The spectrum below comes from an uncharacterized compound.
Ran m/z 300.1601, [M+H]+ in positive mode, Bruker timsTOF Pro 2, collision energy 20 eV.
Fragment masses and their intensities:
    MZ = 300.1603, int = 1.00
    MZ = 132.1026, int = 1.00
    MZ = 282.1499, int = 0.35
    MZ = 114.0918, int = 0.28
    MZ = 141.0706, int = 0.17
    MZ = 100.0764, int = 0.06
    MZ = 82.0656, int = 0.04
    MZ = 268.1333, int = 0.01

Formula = C18H21NO3
Smiles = COC1CC(CO)N(C(=O)Cc2ccc3ccccc3c2)C1
